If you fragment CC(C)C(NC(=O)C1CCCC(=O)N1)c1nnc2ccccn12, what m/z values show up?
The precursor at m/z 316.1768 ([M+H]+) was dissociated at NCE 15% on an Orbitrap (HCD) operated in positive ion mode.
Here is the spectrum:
# large [above 30% of base peak]
316.1769 [C16H22N5O2+]
# medium [5-30%]
174.1029 [C10H12N3+], 191.1292 [C10H15N4+]
# small [below 5%]
120.0558 [C6H6N3+]
